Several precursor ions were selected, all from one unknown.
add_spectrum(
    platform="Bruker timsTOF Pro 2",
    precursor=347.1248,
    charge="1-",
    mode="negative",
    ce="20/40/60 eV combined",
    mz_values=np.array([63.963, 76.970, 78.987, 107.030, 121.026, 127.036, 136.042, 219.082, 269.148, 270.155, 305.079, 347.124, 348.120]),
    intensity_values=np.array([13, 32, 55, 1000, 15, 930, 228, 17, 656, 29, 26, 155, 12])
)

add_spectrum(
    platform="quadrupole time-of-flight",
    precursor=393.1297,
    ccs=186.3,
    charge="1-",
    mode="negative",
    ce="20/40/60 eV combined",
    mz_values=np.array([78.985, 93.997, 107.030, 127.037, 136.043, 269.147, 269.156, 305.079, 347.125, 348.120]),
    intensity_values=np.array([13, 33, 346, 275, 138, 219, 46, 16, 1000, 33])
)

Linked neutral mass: 348.1321 from 347.1248 as [M-H]-; 348.1315 from 393.1297 as [M+HCOO]-
Formula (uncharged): C15H22F2N2O3S. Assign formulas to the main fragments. from the [M-H]- precursor, 269.148 C14H19F2N2O-, 127.036 C7H5F2-, 107.030 C7H4F-, 78.987 CH3O2S-, 76.970 CHO2S-. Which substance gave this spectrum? 2,4-difluoro-5-methyl-N-{3-[N-(propan-2-yl)methanesulfonamido]propyl}benzamide. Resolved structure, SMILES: Cc1cc(C(=O)NCCCN(C(C)C)S(C)(=O)=O)c(F)cc1F.
